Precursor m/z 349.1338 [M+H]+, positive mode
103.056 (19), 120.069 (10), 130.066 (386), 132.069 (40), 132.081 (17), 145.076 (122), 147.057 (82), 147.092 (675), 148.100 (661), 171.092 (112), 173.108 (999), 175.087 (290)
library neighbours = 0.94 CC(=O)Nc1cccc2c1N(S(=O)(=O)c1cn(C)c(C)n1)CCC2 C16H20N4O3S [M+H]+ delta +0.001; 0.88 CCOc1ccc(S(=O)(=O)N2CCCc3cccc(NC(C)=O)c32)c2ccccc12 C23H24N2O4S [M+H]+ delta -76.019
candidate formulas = C13H21FN4O4S (-0.7 ppm), C14H25N2O4PS (-2.1 ppm), C16H20N4O3S (+2.6 ppm), C12H24F3N2O2PS (+4.9 ppm); 87 CHNOPSFCl formulas within 10 ppm
formula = C16H20N4O3S
groups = amide, aniline nitrogen, sulfonamide, benzene ring, pyrazole
smiles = CCn1cc(S(=O)(=O)N2CCCc3cccc(NC(C)=O)c32)cn1
instrument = Bruker timsTOF Pro 2
collision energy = 60 eV
ccs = 257.9
